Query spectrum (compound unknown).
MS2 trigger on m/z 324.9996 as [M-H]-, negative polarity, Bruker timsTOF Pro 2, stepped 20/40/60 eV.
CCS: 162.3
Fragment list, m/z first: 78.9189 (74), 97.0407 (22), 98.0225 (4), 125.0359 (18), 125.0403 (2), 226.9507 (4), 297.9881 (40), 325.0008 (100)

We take [M-H]-, so the intact neutral weighs 324.9996 + 1.0073 = 326.0069 Da.
Allowing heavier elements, C13H12BrFN2O2 fits at +0.8 ppm (RDBE 8).
Interpretation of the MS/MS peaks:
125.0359 C5H5N2O2-, loss of C8H6BrF
97.0407 C4H5N2O-, loss of C9H6BrFO
78.9189 Br-, loss of C13H11FN2O2; bromide
These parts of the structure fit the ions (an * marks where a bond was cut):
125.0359 *C(=O)Nc1cnoc1C
97.0407 *Nc1cnoc1C
Everything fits Cc1oncc1NC(=O)CCc1cc(F)ccc1Br, a C13H12BrFN2O2 molecule.
